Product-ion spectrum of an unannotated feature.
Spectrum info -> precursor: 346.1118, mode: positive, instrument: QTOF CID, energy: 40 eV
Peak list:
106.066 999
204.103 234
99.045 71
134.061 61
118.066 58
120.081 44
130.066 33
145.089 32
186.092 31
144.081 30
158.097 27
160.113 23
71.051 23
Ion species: [M+H]+
Mass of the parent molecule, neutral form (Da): 345.1035
Name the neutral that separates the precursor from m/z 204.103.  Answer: C6H6O2S
Suggest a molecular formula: C18H19NO4S
Groups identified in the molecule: amide; benzene ring
Assigned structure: O=C(Nc1ccccc1CS(=O)(=O)c1ccccc1)C1CCOC1
